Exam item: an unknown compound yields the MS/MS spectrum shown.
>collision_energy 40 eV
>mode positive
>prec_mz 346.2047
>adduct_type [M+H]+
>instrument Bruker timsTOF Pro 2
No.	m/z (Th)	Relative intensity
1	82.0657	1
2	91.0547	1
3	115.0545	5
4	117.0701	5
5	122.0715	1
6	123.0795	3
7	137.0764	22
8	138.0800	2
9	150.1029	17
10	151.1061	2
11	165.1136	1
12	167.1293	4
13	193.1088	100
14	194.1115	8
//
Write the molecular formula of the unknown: C18H24FN5O
What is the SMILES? Cc1ccc(C(C)NC(=O)N2CCC(c3nncn3C)CC2)cc1F
